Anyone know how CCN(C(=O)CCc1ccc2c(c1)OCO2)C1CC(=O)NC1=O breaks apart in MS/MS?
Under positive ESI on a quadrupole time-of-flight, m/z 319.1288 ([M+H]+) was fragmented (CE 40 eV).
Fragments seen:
[98.061, 0.031] <C5H8NO+>;[101.071, 0.042] <C4H9N2O+>;[115.087, 0.020] <C5H11N2O+>;[135.045, 1.000] <C8H7O2+>;[143.082, 0.094] <C6H11N2O2+>;[177.055, 0.054] <C10H9O3+>
CCS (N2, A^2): 171.7
